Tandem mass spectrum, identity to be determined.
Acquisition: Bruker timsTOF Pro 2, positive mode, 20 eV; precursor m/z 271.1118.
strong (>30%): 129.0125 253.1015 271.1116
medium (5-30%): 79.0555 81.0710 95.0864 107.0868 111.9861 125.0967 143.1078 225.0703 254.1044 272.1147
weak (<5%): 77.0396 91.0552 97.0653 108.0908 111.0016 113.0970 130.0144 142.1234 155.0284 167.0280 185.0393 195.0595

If [M+H]+ is correct, the neutral compound is 271.1118 - 1.0073 = 270.1045 Da.
Q: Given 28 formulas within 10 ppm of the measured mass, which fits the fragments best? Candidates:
C12H18N2O3S +2.6 ppm, 94%
C11H20ClFO4 +4.1 ppm, 75%
C10H20FO5P +4.8 ppm, 83%
C9H16F2N2O5 +6.6 ppm, 50%
Anyone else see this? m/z 142.1234 fits C8H16NO+ from C12H18N2O3S but nothing from C10H20FO5P.
Of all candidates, C12H18N2O3S explains the product ions best (+2.6 ppm, RDBE 5).
Key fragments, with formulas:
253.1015 C12H17N2O2S+, loss of water (H2O)
129.0125 C4H5N2OS+, loss of C8H14O2
111.9861 C4H2NOS+, loss of C8H17NO2
107.0868 C8H11+, loss of C4H8N2O3S
95.0864 C7H11+, loss of C5H8N2O3S
Fragments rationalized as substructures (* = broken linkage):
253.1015 *CCC(NC(=O)c1cscn1)C1CCOCC1
129.0125 *NC(=O)c1cscn1
111.9861 *C(=O)c1cscn1
Identity: N-[3-hydroxy-1-(oxan-4-yl)propyl]-1,3-thiazole-4-carboxamide, C12H18N2O3S, structure O=C(NC(CCO)C1CCOCC1)c1cscn1.
